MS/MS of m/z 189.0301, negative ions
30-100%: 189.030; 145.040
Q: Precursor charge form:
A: [M-H]-
Q: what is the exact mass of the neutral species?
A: 190.0378
Q: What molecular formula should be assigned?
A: C9H6N2O3
Q: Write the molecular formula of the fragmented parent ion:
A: C9H5N2O3-
Q: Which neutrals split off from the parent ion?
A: CO2 (carbon dioxide) to 145.040
Q: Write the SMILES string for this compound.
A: O=C(O)c1c[nH]c2ccncc2c1=O
Q: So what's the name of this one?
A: 4-HYDROXY-1,6-NAPHTHYRIDINE-3-CARBOXYLIC ACID
Q: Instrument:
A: Orbitrap ID-X
Q: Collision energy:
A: 20% (normalized)
